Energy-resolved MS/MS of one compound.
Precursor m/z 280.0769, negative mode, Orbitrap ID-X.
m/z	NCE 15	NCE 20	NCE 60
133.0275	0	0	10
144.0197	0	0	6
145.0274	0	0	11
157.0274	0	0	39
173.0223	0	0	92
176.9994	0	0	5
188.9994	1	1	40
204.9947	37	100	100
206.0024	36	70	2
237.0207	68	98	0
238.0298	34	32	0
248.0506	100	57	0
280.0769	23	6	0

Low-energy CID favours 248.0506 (C11H10N3O2S-), whereas high-energy CID favours 204.9947 (C8H3N3O2S-).
Question: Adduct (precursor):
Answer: [M-H]-
Question: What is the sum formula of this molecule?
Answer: C12H15N3O3S
Question: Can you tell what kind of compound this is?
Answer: Organoheterocyclic compounds > Benzimidazoles
Question: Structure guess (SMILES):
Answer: CCC[S+]([O-])c1ccc2nc(NC(=O)OC)[nH]c2c1
Question: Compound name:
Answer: Ricobendazole
